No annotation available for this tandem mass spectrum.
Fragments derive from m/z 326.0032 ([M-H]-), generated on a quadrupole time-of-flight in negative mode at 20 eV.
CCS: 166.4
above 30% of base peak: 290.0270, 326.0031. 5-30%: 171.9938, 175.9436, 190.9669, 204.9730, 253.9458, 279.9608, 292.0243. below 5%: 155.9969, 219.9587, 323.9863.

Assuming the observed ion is [M-H]-, M is 326.0032 + 1.0073 = 327.0105 Da.
Accurate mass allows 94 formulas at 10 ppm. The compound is C11H15Cl2NO4S (+1.8 ppm, 4 rings plus double bonds).
So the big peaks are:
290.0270 C11H13ClNO4S-, loss of hydrogen chloride (ClH)
279.9608 C9H8Cl2NO3S-, loss of C2H6O
253.9458 C7H6Cl2NO3S-, loss of C4H8O
204.9730 C7H6ClO3S-, loss of C4H8ClNO
Spectrum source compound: CCC(CO)NS(=O)(=O)c1ccc(Cl)c(Cl)c1OC, C11H15Cl2NO4S.
